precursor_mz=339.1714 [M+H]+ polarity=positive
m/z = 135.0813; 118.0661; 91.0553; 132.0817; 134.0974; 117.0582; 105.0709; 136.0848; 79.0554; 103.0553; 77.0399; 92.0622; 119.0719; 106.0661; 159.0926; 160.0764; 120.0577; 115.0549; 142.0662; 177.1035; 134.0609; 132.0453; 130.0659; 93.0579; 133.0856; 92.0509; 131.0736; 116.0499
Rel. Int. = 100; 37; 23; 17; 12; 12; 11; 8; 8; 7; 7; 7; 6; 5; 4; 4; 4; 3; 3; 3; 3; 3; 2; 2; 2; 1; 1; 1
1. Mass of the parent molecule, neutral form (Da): 338.1630
2. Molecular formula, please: C20H22N2O3
3. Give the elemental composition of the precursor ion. C20H23N2O3+
4. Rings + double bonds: 11
5. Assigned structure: C(C(=O)N1CC(C)NC(=O)c2ccccc21)c1ccc(OC)cc1C
6. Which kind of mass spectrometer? Bruker timsTOF Pro 2
7. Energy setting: 60 eV
8. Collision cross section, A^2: 180.4
